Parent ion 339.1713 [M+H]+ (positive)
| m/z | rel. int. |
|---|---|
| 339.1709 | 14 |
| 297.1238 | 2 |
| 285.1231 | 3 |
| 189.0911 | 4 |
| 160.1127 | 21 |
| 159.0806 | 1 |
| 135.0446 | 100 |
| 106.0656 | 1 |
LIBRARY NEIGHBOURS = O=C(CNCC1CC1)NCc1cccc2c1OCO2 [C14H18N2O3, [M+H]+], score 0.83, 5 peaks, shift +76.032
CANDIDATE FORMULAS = C20H22N2O3 (+2.9 ppm), C16H26F3O2P (+5.2 ppm), C15H28F2N2S2 (-6.4 ppm); 45 CHNOPSFCl formulas within 10 ppm
FORMULA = C20H22N2O3
PRECURSOR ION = C20H23N2O3+
FRAGMENTS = 160.1127 C11H14N+, 135.0446 C8H7O2+
DIAGNOSTIC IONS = 135.0446 = methylenedioxybenzyl or methoxybenzoyl
SMILES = O=C(CN(CC1CC1)c1ccccc1)NCc1ccc2c(c1)OCO2
INSTRUMENT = Bruker timsTOF Pro 2
COLLISION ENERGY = 20 eV
CCS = 185.8
